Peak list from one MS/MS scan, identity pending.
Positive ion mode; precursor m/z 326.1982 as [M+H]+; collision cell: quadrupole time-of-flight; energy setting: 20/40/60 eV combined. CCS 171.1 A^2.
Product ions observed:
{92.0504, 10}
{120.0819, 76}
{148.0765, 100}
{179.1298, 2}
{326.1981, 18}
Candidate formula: C18H23N5O. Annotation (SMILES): O=C(CCCc1ccccn1)N1CCC(Nc2cccnn2)CC1.
